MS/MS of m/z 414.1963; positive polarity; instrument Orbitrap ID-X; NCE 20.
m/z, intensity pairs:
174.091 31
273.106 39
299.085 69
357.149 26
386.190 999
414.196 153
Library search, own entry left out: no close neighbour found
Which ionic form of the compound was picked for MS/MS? [M+H]+
Suggest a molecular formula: C21H27N5O2S
Which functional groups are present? amide, benzene ring, thiazole
Which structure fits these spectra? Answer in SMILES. CCOc1ccc(-n2nnc(-c3nc(C)c(C(=O)NCCC(C)C)s3)c2C)cc1
